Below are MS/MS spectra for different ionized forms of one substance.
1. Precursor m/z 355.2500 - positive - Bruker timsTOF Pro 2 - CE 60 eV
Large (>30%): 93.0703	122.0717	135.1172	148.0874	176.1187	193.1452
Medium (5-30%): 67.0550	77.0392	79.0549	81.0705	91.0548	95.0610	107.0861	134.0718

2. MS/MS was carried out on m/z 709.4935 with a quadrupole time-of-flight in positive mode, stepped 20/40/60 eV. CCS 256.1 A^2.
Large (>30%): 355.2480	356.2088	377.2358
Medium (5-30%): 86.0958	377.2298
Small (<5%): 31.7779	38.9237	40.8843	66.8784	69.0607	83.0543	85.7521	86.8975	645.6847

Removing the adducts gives 354.2427 from 355.2500 as [M+H]+, 354.2431 from 709.4935 as [2M+H]+.
FORMULA	C21H30N4O
FRAGMENTS	from the [M+H]+ precursor, 193.1452 C10H17N4+; 176.1187 C10H14N3+; 148.0874 C8H10N3+; 135.1172 C10H15+; 93.0703 C7H9+
SMILES	Cc1ccc(N2CCCC(NC(=O)C3C4CC5CC(C4)CC3C5)C2)nn1
NAME	N-[1-(6-methylpyridazin-3-yl)piperidin-3-yl]adamantane-2-carboxamide
